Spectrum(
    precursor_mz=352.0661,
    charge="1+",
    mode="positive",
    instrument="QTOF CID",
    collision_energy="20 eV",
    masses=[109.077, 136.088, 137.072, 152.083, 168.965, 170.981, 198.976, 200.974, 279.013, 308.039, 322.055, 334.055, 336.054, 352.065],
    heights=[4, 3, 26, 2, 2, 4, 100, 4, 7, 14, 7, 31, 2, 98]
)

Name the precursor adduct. [M+H]+. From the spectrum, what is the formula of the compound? C15H18BrN3O2. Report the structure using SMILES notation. C1COC(c2ccn[nH]2)C1NCc1cccc(Br)c1OC. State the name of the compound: (2S,3S)-N-[(3-bromo-2-methoxyphenyl)methyl]-2-(1H-pyrazol-5-yl)oxolan-3-amine.
